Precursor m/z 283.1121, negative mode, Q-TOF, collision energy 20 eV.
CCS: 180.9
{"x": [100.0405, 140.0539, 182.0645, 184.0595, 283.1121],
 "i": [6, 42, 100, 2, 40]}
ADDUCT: [M-H]-
FORMULA: C13H20N2O3S
SMILES: CC(C)(C)c1csc(C2CN(CC(=O)O)CCO2)n1
